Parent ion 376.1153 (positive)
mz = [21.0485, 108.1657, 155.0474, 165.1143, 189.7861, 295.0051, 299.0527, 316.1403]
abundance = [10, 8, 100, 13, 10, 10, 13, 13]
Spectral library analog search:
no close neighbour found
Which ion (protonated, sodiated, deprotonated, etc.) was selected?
[M+Na]+
Mass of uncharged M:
353.1263
Possible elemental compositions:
C20H19NO5 (-0.7 ppm), C13H24F5NS2 (-2.7 ppm), C11H18F3N7OS (+4.3 ppm), C13H24FN3O3S2 (+5.0 ppm), C14H21F2NO7 (-7.2 ppm); 75 CHNOPSFCl formulas within 10 ppm
Based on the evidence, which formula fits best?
C20H19NO5
Which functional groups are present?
ester, amide, methoxy, benzene ring
Can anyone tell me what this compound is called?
methyl 1-(2,3-dihydro-1,4-benzodioxine-6-carbonyl)-1,2,3,4-tetrahydroquinoline-5-carboxylate
Top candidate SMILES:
COC(=O)c1cccc2c1CCCN2C(=O)c1ccc2c(c1)OCCO2
Instrument:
Bruker timsTOF Pro 2
Energy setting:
60 eV
CCS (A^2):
213.8
